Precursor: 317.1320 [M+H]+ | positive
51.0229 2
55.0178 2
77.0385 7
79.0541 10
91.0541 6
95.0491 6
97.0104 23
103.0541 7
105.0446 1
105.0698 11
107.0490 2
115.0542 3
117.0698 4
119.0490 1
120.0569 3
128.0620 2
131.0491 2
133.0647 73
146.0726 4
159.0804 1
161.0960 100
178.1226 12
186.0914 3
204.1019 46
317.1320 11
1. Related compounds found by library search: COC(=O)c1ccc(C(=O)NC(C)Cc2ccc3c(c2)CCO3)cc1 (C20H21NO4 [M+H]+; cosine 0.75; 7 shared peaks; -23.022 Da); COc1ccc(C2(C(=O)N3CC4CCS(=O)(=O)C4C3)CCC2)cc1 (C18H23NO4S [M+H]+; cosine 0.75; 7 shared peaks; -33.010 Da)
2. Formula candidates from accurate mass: C15H14F2N6 (-0.2 ppm), C11H19F3N2O5 (+0.4 ppm), C17H20N2O2S (+0.6 ppm), C25H16 (-1.5 ppm), C15H22FO4P (+2.4 ppm); 25 CHNOPSFCl formulas within 5 ppm
3. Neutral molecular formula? C17H20N2O2S
4. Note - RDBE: 9
5. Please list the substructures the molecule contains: urea, benzene ring, thiophene
6. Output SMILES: CC(Cc1ccc2c(c1)CCO2)NC(=O)NCc1cccs1
7. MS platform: Orbitrap ID-X, MSn scans merged into one pseudo-MS2
8. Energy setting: merged NCE 15/20/40/60
